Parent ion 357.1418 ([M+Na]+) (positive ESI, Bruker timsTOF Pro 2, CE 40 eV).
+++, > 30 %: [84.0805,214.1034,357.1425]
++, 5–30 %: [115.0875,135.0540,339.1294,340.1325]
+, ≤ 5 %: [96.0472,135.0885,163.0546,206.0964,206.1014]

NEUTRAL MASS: 334.1529
FORMULA: C17H22N2O5
SMILES: COCC1(C(N)=O)CCCN1C(=O)c1ccc2c(c1)OCCCO2
